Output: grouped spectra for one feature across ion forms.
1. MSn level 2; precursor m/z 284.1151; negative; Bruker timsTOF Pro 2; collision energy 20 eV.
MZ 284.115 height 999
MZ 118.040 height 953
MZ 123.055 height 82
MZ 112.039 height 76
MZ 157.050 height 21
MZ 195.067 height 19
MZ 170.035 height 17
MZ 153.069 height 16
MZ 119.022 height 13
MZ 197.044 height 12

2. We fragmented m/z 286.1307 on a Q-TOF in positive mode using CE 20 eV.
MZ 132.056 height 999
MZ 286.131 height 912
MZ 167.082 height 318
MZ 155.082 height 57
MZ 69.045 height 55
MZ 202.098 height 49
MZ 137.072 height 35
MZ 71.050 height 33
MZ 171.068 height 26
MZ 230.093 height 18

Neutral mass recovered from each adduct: 285.1224 from 284.1151 as [M-H]-; 285.1234 from 286.1307 as [M+H]+.
Formula	C14H15N5O2
Fragments	from the [M+H]+ precursor, 202.098 C11H12N3O+, 167.082 C8H11N2O2+, 155.082 C7H11N2O2+, 132.056 C7H6N3+, 69.045 C3H5N2+
Smiles	Cc1noc(C2OCCC2CNc2cnccc2C#N)n1
